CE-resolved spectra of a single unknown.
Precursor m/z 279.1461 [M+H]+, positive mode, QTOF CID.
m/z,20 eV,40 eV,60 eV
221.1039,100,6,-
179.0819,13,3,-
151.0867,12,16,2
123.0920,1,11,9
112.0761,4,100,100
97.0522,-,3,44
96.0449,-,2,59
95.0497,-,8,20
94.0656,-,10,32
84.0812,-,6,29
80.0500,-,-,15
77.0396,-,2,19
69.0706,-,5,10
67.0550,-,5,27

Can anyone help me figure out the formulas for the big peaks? 221.1039 C10H13N4O2+, 151.0867 C8H11N2O+, 123.0920 C7H11N2+, 96.0449 C5H6NO+
Top-ranked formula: C13H18N4O3
What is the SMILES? c1(C(C)OC)noc(Cn2cnc(C(C)C)cc2=O)n1
